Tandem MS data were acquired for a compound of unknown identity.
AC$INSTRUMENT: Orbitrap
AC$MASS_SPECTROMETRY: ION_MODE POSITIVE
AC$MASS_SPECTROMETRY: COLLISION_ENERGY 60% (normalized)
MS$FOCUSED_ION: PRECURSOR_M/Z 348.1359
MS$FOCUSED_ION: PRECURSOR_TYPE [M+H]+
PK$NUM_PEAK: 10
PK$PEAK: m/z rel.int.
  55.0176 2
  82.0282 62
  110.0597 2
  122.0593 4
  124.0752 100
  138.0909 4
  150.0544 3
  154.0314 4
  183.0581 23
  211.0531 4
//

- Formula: C17H21N3O3S
- Contained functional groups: amide, thioether, benzene ring, pyrimidine
- Structure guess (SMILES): CCCc1cc(=O)nc(SCC(=O)Nc2ccc(OCC)cc2)[nH]1
